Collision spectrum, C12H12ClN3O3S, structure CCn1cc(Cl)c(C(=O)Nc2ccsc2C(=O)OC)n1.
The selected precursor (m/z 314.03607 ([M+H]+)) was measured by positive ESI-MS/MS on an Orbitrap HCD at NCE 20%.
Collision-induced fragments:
mz_array: [157.01619,175.02678,282.00983,296.02551]
intensity_array: [16.4,33.3,100.0,4.9]
ann: ["C6H6ClN2O+",null,"C11H9ClN3O2S+","C12H11ClN3O2S+"]
